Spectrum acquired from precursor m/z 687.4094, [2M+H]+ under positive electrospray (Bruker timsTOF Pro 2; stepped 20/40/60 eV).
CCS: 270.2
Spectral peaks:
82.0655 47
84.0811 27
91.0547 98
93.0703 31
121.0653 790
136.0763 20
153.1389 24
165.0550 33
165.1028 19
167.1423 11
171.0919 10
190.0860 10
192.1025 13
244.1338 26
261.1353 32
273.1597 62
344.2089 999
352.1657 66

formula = C18H25N5O2
fragments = 344.2089 C18H26N5O2+, 261.1353 C13H17N4O2+, 121.0653 C8H9O+, 91.0547 C7H7+, 82.0655 C5H8N+
diagnostic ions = 91.0547 = benzyl/tropylium; 84.0811 = tetrahydropyridinium (piperidine type)
smiles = COc1ccccc1CN(C)C(=O)c1nnn(C2CCNCC2)c1C
